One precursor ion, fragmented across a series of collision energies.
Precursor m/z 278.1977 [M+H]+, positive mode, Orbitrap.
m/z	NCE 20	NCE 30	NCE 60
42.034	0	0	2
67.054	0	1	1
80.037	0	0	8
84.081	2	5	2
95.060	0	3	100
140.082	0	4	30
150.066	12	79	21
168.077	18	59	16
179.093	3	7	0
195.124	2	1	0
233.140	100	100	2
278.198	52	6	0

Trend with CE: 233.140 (C12H17N4O+) dominant early, 95.060 (C5H7N2+) dominant late.
{"formula": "C14H23N5O", "name": "5-[3-(dimethylamino)piperidine-1-carbonyl]-N,N-dimethylpyrazin-2-amine", "smiles": "CN(C)c1cnc(C(=O)N2CCCC(N(C)C)C2)cn1"}
